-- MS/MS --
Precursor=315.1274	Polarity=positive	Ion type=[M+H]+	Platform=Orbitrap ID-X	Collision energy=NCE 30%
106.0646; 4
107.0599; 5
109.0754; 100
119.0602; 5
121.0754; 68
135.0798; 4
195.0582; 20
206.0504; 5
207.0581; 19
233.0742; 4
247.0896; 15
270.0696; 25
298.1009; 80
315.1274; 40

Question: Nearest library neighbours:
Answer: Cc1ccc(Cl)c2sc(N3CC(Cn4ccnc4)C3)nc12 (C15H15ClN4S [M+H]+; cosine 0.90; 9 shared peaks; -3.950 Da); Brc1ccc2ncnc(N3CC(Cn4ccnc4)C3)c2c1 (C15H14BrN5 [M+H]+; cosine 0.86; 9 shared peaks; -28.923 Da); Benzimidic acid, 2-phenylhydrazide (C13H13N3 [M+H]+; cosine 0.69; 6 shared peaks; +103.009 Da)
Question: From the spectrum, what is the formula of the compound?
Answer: C16H18N4OS
Question: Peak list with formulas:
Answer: 298.1009 C16H16N3OS+, 270.0696 C14H12N3OS+, 247.0896 C13H15N2OS+, 207.0581 C10H11N2OS+, 206.0504 C10H10N2OS+, 195.0582 C9H11N2OS+, 121.0754 C7H9N2+, 109.0754 C6H9N2+
Question: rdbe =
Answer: 10
Question: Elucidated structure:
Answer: CCOc1ccc2nc(N3CC(Cn4ccnc4)C3)sc2c1
